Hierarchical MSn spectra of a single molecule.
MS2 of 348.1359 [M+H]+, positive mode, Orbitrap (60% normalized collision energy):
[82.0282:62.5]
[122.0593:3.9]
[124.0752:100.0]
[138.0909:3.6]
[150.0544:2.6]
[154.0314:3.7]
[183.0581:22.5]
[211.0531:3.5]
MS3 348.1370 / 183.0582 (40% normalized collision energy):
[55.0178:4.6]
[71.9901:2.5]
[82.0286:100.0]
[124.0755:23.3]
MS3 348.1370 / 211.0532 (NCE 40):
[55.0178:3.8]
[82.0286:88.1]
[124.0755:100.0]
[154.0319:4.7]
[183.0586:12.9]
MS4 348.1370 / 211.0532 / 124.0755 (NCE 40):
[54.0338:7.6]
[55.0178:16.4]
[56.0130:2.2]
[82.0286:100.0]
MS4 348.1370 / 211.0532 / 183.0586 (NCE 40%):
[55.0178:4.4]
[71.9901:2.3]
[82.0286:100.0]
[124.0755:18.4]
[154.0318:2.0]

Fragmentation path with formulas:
C17H22N3O3S+, minus C9H11NO2 gives C8H11N2OS+
C17H22N3O3S+, minus C8H11NO gives C9H11N2O2S+, minus C2HNOS gives C7H10NO+
C17H22N3O3S+, minus C8H11NO gives C9H11N2O2S+, minus CO gives C8H11N2OS+
Q: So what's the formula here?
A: C17H21N3O3S
Q: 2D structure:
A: CCCc1cc(=O)nc(SCC(=O)Nc2ccc(OCC)cc2)[nH]1
